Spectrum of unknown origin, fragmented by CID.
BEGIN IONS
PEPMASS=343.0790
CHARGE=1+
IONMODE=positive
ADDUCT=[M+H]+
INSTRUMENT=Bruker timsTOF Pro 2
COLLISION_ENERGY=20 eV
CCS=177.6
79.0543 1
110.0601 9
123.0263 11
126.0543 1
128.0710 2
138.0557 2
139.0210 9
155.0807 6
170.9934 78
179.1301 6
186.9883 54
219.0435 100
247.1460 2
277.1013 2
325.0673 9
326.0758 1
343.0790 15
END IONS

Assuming [M+H]+, what neutral mass results? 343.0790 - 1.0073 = 342.0717 Da.
How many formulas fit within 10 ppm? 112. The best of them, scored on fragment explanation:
C13H16FN4O2PS +0.5 ppm, 71%
C11H19FN2O5S2 -0.6 ppm, 98%
C12H12F2N6O2S +2.0 ppm, 70%
C14H18N2O4S2 +2.7 ppm, 96%
Coverage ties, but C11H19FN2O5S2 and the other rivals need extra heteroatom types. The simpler C14H18N2O4S2 is right (+2.7 ppm; RDBE 7).
Fragment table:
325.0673 C14H17N2O3S2+, loss of water (H2O)
219.0435 C7H11N2O4S+, loss of C7H8S
186.9883 C7H7O2S2+, loss of C7H12N2O2
170.9934 C7H7OS2+, loss of C7H12N2O3
155.0807 C7H11N2O2+, loss of C7H8O2S2
123.0263 C7H7S+, loss of C7H12N2O4S
110.0601 C6H8NO+, loss of C8H11NO3S2
Annotated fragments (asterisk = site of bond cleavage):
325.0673 *C1CNC(=O)C2(C1)CN(S(=O)(=O)c1ccc(SC)cc1)C2
219.0435 *S(=O)(=O)N1CC2(CC(O)CNC2=O)C1
186.9883 *S(=O)(=O)c1ccc(SC)cc1
155.0807 *N1CC2(CC(O)CNC2=O)C1
With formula C14H18N2O4S2, the structure that explains the spectrum is CSc1ccc(S(=O)(=O)N2CC3(CC(O)CNC3=O)C2)cc1.
